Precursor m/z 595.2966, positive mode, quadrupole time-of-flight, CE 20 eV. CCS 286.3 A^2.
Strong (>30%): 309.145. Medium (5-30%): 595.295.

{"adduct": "[2M+Na]+", "formula": "C14H18N6O", "rdbe": "9"}
